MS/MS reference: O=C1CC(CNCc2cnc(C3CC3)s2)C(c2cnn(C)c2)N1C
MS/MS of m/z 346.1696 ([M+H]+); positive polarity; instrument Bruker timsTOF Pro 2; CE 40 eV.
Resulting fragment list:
178.098 20;
167.064 37;
138.038 1000;
126.038 27;
123.014 84;
111.027 128;
105.058 158;
104.050 59;
94.066 118;
93.058 20
